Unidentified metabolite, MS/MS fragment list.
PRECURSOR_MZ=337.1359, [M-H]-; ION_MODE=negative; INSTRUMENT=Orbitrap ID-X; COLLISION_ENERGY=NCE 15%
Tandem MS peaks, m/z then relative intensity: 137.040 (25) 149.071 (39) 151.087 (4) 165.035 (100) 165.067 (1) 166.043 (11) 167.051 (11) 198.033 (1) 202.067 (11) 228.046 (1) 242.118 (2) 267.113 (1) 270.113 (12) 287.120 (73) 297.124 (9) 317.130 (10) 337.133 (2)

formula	C17H20F2N2O3
smiles	CC(C)N1C(=O)CCC1C(=O)NC1(c2c(F)cccc2F)COC1
